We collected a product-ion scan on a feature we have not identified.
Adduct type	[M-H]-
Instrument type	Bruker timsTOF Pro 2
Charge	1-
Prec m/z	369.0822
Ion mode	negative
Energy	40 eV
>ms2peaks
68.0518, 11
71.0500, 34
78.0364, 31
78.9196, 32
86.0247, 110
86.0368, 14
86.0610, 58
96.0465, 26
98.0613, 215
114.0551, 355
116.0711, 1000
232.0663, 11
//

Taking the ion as [M-H]-, the neutral mass is 369.0822 + 1.0073 = 370.0895 Da.
The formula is C16H23BrN2O3 (+0.7 ppm, RDBE 6).
Interpretation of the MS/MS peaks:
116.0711 C5H10NO2-, loss of C11H12BrNO
114.0551 C5H8NO2-, loss of C11H14BrNO
98.0613 C5H8NO-, loss of C11H14BrNO2
86.0610 C4H8NO-, loss of C12H14BrNO2
86.0247 C3H4NO2-, loss of C13H18BrNO
78.9196 Br-, loss of C16H22N2O3; bromide
71.0500 C4H7O-, loss of C12H15BrN2O2
Compound: (2S,4S)-N-[4-(4-bromophenyl)butan-2-yl]-4-hydroxy-2-(hydroxymethyl)pyrrolidine-1-carboxamide. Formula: C16H23BrN2O3. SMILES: CC(CCc1ccc(Br)cc1)NC(=O)N1CC(O)CC1CO.
